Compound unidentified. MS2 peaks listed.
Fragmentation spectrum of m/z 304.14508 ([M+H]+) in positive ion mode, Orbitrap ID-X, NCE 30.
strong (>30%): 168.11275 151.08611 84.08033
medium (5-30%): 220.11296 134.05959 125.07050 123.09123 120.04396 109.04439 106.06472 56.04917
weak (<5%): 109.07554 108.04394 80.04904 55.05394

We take [M+H]+, so the intact neutral weighs 304.14508 - 1.0073 = 303.1378 Da.
Formula: C16H18FN3O2, -1.7 ppm, RDBE 9 (one of 16 candidates at 5 ppm).
Main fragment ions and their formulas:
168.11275 C8H14N3O+, loss of C8H5FO
151.08611 C8H11N2O+, loss of C8H8FNO
134.05959 C8H8NO+, loss of C8H11FN2O
125.07050 C6H9N2O+, loss of C10H10FNO
123.09123 C7H11N2+, loss of C9H8FNO2
109.04439 C7H6F+, loss of C9H13N3O2; fluorobenzyl
106.06472 C7H8N+, loss of C9H11FN2O2
84.08033 C5H10N+, loss of C11H9FN2O2; tetrahydropyridinium (piperidine type)
56.04917 C3H6N+, loss of C13H13FN2O2
Substructure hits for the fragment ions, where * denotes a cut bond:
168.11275 *N1CCC(c2cc(N)on2)CC1
109.04439 *Cc1cccc(F)c1
84.08033 *C1CCN(*)CC1
Spectrum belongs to 1-[4-(5-AMINO-1,2-OXAZOL-3-YL)PIPERIDIN-1-YL]-2-(3-FLUOROPHENYL)ETHAN-1-ONE (C16H18FN3O2); structure given as Nc1cc(C2CCN(C(=O)Cc3cccc(F)c3)CC2)no1.
